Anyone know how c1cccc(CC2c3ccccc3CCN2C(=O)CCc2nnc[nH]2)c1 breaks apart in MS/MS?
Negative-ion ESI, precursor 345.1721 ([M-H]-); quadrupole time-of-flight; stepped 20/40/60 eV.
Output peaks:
Mass | Int. | Annotation
---: | ---: | ---:
94.040 | 52 | C4H4N3-
96.057 | 8 | C4H6N3-
121.051 | 20 | C5H5N4-
122.036 | 65 | C5H4N3O-
139.062 | 35 | C5H7N4O-
345.171 | 100 | C21H21N4O-
